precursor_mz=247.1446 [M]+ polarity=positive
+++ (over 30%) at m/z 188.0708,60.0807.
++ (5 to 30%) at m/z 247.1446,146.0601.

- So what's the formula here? C14H19N2O2+
- NP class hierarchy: Alkaloids > Tryptophan alkaloids > Simple indole alkaloids
- functional_groups: carboxylic acid; quaternary ammonium; benzene ring; indole
- Best-matching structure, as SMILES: C[N+](C)(C)C(Cc1c[nH]c2ccccc12)C(=O)O
- Compound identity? Hypaphorine
- Family-level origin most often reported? Fabaceae
- Which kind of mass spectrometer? Orbitrap ID-X
- CE: NCE 15%
